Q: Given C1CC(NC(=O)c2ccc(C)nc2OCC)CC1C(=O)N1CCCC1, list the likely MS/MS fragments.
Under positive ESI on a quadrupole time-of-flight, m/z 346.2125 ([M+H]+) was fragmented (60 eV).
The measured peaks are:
strong (>30%): 136.0397 [C7H6NO2+]
medium (5-30%): 80.0501 [C5H6N+] 92.0500 [C6H6N+] 108.0448 [C6H6NO+] 164.0709 [C9H10NO2+]
weak (<5%): 98.0604 [C5H8NO+] 118.0653 [C8H8N+] 120.0448 [C7H6NO+] 138.0553 [C7H8NO2+]
